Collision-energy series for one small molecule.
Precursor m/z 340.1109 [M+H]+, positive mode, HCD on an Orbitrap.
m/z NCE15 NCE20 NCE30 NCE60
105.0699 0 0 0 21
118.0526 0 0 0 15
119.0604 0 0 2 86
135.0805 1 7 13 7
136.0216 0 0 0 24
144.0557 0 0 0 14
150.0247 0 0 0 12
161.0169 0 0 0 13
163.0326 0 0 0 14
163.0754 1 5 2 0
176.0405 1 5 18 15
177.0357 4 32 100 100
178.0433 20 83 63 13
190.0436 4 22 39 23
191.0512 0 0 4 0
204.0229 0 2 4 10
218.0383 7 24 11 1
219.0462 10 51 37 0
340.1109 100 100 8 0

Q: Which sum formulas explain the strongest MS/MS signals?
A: 218.0383 C10H8N3OS+, 190.0436 C9H8N3S+, 178.0433 C8H8N3S+, 163.0326 C8H7N2S+, 161.0169 C8H5N2S+, 135.0805 C9H11O+, 105.0699 C8H9+
Q: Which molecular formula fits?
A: C18H17N3O2S
Q: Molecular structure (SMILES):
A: Cc1ccc(OCC(=O)Nc2ncc(-c3ccccn3)s2)c(C)c1
